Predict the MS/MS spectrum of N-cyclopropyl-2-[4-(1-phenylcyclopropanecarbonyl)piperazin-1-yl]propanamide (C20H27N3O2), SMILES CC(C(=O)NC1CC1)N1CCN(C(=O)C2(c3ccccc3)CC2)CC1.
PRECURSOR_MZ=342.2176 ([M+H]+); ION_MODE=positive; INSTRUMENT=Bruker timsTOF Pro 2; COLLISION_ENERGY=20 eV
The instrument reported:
342.218,999
257.165,951
145.065,62
117.070,151
113.108,194
CCS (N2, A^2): 187.4
